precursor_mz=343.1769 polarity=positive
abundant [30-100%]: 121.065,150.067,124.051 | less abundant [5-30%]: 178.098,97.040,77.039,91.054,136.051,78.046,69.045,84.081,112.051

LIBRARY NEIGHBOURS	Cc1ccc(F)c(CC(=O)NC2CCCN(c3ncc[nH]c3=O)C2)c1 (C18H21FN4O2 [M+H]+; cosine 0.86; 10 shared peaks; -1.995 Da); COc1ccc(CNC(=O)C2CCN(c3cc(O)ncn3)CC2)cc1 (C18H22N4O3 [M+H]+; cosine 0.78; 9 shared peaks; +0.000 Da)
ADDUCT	[M+H]+
NEUTRAL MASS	342.1692
CANDIDATE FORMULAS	C18H22N4O3 (+1.3 ppm), C16H19FN8 (-6.0 ppm), C14H28ClFN2O4 (-7.4 ppm); 49 CHNOPSFCl formulas within 10 ppm
FORMULA	C18H22N4O3
PRECURSOR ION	C18H23N4O3+
FRAGMENTS	150.067 C7H8N3O+, 124.051 C5H6N3O+, 121.065 C8H9O+
DIAGNOSTIC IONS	121.065 = methoxybenzyl, 91.054 = benzyl/tropylium, 84.081 = tetrahydropyridinium (piperidine type), 77.039 = phenyl
SMILES	COc1ccc(CC(=O)NC2CCCN(c3ncc[nH]c3=O)C2)cc1
INSTRUMENT	Bruker timsTOF Pro 2
COLLISION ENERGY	60 eV
CCS	180.5
